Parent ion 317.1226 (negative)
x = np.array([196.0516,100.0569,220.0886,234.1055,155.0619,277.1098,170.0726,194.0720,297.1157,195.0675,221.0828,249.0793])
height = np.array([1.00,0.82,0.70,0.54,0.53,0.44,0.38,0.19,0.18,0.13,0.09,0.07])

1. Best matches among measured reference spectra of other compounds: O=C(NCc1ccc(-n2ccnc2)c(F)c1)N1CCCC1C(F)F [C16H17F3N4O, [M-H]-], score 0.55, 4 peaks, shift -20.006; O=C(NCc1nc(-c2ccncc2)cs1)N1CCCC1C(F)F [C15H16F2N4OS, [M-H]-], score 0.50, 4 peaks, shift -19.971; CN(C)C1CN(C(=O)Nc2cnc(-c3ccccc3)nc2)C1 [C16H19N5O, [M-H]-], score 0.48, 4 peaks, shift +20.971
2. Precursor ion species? [M-H]-
3. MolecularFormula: C16H16F2N4O
4. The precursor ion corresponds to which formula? C16H15F2N4O-
5. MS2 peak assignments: 196.0516 C11H6N3O-; 155.0619 C10H7N2-; 100.0569 C5H7FN-
6. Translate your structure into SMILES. O=C(Nc1cnc(-c2ccccc2)nc1)N1CCCC1C(F)F
7. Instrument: Bruker timsTOF Pro 2
8. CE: 40 eV
9. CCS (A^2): 175.6
